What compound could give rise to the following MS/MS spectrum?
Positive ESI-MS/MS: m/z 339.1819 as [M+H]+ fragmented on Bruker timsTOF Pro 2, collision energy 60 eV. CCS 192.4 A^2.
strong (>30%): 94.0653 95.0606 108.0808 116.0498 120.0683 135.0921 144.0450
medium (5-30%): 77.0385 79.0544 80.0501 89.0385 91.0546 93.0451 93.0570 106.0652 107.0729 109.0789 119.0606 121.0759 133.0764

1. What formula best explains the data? C19H22N4O2
2. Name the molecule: 4-cyano-2-methyl-N-{[(2R,3S)-2-(1-methyl-1H-pyrazol-4-yl)oxan-3-yl]methyl}benzamide
3. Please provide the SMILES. Cc1cc(C#N)ccc1C(=O)NCC1CCCOC1c1cnn(C)c1
